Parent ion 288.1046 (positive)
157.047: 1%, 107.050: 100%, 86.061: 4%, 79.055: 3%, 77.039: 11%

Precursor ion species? [M+H]+
Formulas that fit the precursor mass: C8H21N3O4S2 (-0.1 ppm), C11H18ClN5S (+0.6 ppm), C13H15F2NO4 (+1.4 ppm), C8H16ClF2N5O2 (+4.4 ppm); 32 CHNOPSFCl formulas within 10 ppm
Formula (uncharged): C13H15F2NO4
For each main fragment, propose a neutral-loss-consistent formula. 107.050 C7H7O+; 86.061 C4H8NO+
Propose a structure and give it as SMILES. CC(CNC(=O)Cc1ccc(OC(F)F)cc1)C(=O)O
MS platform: Bruker timsTOF Pro 2
Which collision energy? 60 eV
CCS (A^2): 164.4
